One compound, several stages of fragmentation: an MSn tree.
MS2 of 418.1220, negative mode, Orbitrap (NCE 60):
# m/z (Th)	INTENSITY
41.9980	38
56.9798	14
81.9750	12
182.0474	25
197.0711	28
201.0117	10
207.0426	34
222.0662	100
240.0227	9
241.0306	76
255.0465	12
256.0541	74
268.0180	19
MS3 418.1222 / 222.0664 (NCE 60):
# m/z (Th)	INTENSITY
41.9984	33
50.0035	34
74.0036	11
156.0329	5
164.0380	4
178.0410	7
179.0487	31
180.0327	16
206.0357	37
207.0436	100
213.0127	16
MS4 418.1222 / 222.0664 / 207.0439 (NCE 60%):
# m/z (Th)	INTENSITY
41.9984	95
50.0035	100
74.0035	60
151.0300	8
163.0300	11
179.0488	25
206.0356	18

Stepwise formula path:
C23H20N3O3S-, minus C10H12O2S gives C13H8N3O-, minus CH3 gives C12H5N3O-
Which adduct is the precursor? [M-H]-. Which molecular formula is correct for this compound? C23H21N3O3S. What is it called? 3-(3-methoxyphenyl)-N-(6-methyl-5-oxo-5,6-dihydropyrido[2,3-b][1,5]benzothiazepin-9-yl)propanamide. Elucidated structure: COc1cccc(CCC(=O)Nc2ccc3c(c2)Sc2ncccc2C(=O)N3C)c1.
